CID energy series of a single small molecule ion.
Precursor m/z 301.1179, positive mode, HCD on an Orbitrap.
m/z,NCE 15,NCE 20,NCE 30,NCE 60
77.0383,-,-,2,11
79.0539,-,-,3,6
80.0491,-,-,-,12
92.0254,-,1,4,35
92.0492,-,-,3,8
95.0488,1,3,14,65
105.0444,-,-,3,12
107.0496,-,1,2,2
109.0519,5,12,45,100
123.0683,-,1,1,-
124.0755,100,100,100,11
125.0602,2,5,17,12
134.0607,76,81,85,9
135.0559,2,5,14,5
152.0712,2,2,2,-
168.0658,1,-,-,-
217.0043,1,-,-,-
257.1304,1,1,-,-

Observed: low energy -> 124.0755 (C7H10NO+) base peak; high energy -> 109.0519 (C6H7NO+) base peak.
{"adduct": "[M+H]+", "formula": "C16H16N2O4", "smiles": "COc1ccc(C=NOC(=O)Nc2ccccc2OC)cc1"}
